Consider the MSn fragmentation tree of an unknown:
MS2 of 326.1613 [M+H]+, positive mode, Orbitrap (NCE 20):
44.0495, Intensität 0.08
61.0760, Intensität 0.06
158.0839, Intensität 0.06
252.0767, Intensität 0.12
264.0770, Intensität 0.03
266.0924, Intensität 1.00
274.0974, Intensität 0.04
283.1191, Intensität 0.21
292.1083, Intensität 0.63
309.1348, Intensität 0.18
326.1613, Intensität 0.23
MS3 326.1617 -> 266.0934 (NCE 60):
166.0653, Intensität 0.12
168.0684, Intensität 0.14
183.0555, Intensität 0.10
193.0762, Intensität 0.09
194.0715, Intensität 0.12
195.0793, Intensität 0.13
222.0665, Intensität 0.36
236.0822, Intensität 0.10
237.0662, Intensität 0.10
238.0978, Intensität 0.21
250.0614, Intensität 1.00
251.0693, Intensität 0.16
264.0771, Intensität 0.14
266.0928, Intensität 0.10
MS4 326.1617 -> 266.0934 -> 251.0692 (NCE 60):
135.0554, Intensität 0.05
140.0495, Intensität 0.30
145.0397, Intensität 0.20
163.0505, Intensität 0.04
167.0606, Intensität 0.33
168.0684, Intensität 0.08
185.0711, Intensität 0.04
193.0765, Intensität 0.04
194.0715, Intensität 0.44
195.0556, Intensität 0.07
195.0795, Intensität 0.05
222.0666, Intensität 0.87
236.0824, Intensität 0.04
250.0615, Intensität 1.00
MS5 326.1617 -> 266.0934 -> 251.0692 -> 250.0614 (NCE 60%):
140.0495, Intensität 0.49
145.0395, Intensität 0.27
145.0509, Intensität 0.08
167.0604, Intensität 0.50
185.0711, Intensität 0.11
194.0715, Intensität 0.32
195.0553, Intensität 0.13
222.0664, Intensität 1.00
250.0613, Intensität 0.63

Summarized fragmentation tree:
C17H20N5O2+ -(C2H8N2)-> C15H12N3O2+ -(CH3)-> C14H9N3O2+ -(H)-> C14H8N3O2+
Q: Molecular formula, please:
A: C17H19N5O2
Q: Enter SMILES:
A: c12c(NCCN)ccc(NCCN)c1C(=O)c1ccncc1C2=O
Q: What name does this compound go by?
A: Pixantrone
